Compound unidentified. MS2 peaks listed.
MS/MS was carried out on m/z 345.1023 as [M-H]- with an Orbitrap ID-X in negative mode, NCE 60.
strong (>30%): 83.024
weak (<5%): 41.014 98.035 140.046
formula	C16H18N4O3S
smiles	c1c(C)cc(C)c2c1C1(SC(NC(C)=O)=NN1C(C)=O)C(=O)N2C
name	N-(4-acetyl-1',5',7'-trimethyl-2'-oxospiro[1,3,4-thiadiazole-5,3'-indole]-2-yl)acetamide
